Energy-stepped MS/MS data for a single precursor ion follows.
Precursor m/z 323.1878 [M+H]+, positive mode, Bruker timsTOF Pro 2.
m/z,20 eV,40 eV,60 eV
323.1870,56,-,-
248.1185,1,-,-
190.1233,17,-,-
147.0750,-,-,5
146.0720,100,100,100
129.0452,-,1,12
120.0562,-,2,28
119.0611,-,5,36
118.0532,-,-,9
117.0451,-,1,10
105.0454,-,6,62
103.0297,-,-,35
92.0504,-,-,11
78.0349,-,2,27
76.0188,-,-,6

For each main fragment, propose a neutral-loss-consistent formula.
190.1233 C12H16NO+, 146.0720 C8H8N3+, 129.0452 C8H5N2+, 120.0562 C6H6N3+, 119.0611 C7H7N2+, 117.0451 C7H5N2+, 105.0454 C6H5N2+, 103.0297 C6H3N2+
Which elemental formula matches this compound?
C19H22N4O
Connectivity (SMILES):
N#Cc1cccnc1N(C)CC1OCCN(C)C1c1ccccc1
